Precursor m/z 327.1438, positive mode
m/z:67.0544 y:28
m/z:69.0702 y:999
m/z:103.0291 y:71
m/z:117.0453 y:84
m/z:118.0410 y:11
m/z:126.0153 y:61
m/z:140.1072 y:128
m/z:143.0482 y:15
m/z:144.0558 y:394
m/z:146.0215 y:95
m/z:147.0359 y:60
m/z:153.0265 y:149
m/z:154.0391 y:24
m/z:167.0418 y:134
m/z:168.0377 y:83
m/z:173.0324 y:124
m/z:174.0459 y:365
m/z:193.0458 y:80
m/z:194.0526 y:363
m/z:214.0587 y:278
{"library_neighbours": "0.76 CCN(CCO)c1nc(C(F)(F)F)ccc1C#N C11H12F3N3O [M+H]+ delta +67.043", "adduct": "[M+H]+", "neutral_mass": "326.1354", "candidate_formulas": "C12H19ClN8O (-1.6 ppm), C15H17F3N4O (+3.3 ppm), C13H23FO8 (-3.6 ppm), C8H14F4N10 (+8.0 ppm); 47 CHNOPSFCl formulas within 10 ppm", "formula": "C15H17F3N4O", "fragments": "174.0459 C9H5FN3+, 144.0558 C8H6N3+, 69.0702 C5H9+", "rdbe": "8", "groups": "amide; nitrile; pyridine; trifluoromethyl", "smiles": "N#Cc1ccc(C(F)(F)F)nc1NCCNC(=O)C1CCCC1", "name": "N-(2-{[3-cyano-6-(trifluoromethyl)pyridin-2-yl]amino}ethyl)cyclopentanecarboxamide", "instrument": "Bruker timsTOF Pro 2", "collision_energy": "60 eV", "ccs": "172.4"}
